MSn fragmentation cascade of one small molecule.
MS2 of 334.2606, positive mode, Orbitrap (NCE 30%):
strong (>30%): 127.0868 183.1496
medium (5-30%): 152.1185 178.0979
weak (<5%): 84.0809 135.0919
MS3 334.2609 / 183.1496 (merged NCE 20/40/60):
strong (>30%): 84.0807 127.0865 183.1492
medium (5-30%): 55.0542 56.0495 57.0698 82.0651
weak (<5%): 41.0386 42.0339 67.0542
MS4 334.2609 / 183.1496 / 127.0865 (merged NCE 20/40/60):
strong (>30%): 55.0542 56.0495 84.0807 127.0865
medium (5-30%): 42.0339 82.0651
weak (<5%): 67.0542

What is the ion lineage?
C18H32N5O+, minus C8H13N3 gives C10H19N2O+, minus C4H8 gives C6H11N2O+
Question: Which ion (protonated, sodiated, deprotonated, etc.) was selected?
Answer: [M+H]+
Question: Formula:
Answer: C18H31N5O
Question: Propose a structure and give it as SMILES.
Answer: CN(C)c1cccc(CNC(=O)NC2CCN(C(C)(C)C)CC2)n1
